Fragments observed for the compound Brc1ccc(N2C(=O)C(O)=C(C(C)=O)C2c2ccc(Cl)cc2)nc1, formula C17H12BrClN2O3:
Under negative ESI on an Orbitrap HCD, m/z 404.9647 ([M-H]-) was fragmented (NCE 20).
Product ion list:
       MZ INTENSITY
===================
   44.997        26
   83.013       161
  111.008        35
  161.015        28
  165.010        67
  170.955       136
  179.026       118
  207.020        99
  230.026        75
  232.999       637
  404.962      1000
